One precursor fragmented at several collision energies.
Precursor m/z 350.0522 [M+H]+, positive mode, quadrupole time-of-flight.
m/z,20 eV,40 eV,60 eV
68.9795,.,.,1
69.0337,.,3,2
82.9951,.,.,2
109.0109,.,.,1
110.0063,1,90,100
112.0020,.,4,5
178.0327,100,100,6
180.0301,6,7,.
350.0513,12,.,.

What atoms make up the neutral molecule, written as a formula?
C16H15NO4S2
SMILES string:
C(Oc1cccc(S(C)(=O)=O)c1)c1nc(-c2cccs2)oc1C
